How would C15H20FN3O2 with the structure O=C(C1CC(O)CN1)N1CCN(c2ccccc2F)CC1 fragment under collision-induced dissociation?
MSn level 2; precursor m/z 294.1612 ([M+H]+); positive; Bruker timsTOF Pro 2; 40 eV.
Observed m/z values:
mass	RA (%)
68.050	32
86.060	100
138.072	32
181.114	39
CCS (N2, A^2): 173.2
